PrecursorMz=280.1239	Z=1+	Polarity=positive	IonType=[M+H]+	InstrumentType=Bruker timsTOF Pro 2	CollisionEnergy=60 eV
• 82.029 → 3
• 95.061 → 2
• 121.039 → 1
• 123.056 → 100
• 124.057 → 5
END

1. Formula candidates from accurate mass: C11H22ClN3OS (-2.1 ppm), C12H17N5OS (+4.5 ppm), C16H19ClFN (-8.5 ppm); 22 CHNOPSFCl formulas within 10 ppm
2. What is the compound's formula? C12H17N5OS
3. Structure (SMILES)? c1(CC(C)C)nnc(NC(=O)c2cnn(C)c2C)s1
